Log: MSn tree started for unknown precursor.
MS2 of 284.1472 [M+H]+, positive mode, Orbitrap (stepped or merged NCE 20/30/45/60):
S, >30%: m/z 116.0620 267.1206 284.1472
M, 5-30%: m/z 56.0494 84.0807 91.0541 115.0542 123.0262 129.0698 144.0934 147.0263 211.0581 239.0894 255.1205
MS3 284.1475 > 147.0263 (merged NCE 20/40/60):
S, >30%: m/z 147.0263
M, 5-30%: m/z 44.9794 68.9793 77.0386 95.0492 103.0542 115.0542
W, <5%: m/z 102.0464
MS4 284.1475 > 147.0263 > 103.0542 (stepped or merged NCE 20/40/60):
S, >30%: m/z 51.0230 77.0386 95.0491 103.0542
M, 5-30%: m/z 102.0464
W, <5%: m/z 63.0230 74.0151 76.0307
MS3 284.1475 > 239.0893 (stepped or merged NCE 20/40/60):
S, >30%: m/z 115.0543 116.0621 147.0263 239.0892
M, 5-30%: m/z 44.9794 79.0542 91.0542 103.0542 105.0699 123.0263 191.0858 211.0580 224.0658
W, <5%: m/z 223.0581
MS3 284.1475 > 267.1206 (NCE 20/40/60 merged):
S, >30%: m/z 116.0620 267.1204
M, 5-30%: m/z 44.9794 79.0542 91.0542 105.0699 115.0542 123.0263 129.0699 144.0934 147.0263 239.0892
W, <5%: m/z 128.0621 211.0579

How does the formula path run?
C18H22NS+ -(C9H15N)-> C9H7S+ -(CS)-> C8H7+
C18H22NS+ -(C2H7N)-> C16H15S+
C18H22NS+ -(H3N)-> C18H19S+
Anyone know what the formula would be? C18H21NS
In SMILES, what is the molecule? Cc1ccc(Sc2ccccc2C2CCNCC2)cc1
Which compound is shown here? Tedatioxetine
